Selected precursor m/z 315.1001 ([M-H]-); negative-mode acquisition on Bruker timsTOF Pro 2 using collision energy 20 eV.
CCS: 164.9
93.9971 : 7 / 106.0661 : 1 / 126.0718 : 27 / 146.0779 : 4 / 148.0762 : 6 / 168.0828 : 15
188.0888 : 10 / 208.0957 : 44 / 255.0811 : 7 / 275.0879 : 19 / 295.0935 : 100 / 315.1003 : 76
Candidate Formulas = C11H19F3N2O3S (+1.7 ppm), C15H17N4O2P (-4.9 ppm), C9H19ClF2N6S (+8.0 ppm); 57 CHNOPSFCl formulas within 10 ppm
Formula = C11H19F3N2O3S
Groups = amide; sulfonamide; piperidine; trifluoromethyl
Smiles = C1(C(F)(F)F)CCCN(C(=O)CCNS(C)(=O)=O)C1C
